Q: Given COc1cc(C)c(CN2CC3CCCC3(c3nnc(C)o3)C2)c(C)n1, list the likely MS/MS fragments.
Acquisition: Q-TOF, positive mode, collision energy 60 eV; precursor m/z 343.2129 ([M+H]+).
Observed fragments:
150.0920=999 C9H12NO+
122.0971=623 C8H12N+
107.0734=615 C7H9N+
106.0658=159 C7H8N+
91.0544=138 C7H7+
118.0652=134 C8H8N+
135.0691=120
81.0711=93 C6H9+
121.0652=82 C8H9O+
77.0392=73
120.0818=73 C8H10N+
93.0713=59 C7H9+
